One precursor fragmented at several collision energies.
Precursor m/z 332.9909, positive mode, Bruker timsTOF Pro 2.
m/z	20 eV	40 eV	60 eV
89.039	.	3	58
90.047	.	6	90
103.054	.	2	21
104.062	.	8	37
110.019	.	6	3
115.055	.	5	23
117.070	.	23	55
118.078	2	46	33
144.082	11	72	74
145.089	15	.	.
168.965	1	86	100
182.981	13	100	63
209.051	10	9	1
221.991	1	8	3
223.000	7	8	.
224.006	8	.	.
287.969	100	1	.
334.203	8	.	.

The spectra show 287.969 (C10H11BrNO2S+) as the strongest signal at low energy, with 168.965 (C7H6Br+) taking its place at high energy.
{"adduct": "[M+H]+", "formula": "C11H13BrN2O3S", "smiles": "Cc1cc(Br)ccc1S(=O)(=O)NC1(C(N)=O)CC1"}
